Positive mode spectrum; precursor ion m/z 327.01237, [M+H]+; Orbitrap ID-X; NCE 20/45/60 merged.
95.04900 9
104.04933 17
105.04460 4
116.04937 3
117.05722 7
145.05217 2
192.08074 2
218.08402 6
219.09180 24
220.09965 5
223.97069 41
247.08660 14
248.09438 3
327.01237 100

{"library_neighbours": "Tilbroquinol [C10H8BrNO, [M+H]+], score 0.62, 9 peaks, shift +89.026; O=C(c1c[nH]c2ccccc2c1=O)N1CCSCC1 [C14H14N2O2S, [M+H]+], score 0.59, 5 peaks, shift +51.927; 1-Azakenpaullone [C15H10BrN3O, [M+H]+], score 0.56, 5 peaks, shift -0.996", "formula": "C16H11BrN2O", "fragments": "247.08660 C16H11N2O+, 219.09180 C15H11N2+, 218.08402 C15H10N2+", "rdbe": "12", "smiles": "O=c1c(Br)cc(-c2ccccn2)cn1-c1ccccc1"}
